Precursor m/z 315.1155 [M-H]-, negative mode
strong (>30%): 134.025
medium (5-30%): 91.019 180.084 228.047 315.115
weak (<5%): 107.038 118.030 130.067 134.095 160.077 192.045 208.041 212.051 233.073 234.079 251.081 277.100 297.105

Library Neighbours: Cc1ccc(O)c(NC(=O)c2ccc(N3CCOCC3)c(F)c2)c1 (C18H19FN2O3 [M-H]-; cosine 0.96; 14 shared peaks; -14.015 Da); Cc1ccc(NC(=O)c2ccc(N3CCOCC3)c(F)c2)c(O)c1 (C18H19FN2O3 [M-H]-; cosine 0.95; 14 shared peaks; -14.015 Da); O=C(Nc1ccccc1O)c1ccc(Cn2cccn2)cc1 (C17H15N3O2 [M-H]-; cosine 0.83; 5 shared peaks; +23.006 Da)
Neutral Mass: 316.1223
Formula: C17H17FN2O3
Rdbe: 10
Smiles: O=C(Nc1ccccc1O)c1ccc(N2CCOCC2)c(F)c1
Instrument: Bruker timsTOF Pro 2
Collision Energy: 40 eV
Ccs: 178.1
